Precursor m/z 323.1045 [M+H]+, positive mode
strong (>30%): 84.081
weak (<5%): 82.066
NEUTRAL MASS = 322.0963
CANDIDATE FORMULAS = C12H16F2N2O6 (-1.3 ppm), C10H19ClN6O2S (-2.0 ppm), C12H20Cl2N4O2 (+2.8 ppm), C13H17F3N2O2S (+2.9 ppm), C23H14O2 (-6.7 ppm); 70 CHNOPSFCl formulas within 10 ppm
FORMULA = C13H17F3N2O2S
SMILES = CN(C1CCNCC1)S(=O)(=O)c1ccccc1C(F)(F)F
INSTRUMENT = Bruker timsTOF Pro 2
COLLISION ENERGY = 40 eV
